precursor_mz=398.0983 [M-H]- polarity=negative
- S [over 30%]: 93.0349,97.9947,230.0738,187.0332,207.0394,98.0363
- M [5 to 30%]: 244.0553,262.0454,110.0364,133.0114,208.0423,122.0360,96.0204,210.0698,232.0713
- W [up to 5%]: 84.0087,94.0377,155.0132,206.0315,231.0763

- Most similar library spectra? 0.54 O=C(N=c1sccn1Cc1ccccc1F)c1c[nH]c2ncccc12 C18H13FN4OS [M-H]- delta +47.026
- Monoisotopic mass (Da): 399.1053
- Which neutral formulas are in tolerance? C20H18FN3O3S (+0.7 ppm), C15H13F4N7O2 (-2.8 ppm), C11H21F4N3O6S (-7.9 ppm); 171 CHNOPSFCl formulas within 10 ppm
- Give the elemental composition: C20H18FN3O3S
- What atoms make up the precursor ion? C20H17FN3O3S-
- Label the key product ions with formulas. 187.0332 C10H7N2S-, 97.9947 C3H2N2S-, 93.0349 C6H5O-
- Inferred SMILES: O=C(COc1ccccc1)NCC(=O)Nc1ncc(Cc2ccccc2F)s1
- Instrument: Bruker timsTOF Pro 2
- Energy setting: 40 eV
- CCS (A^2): 199.9
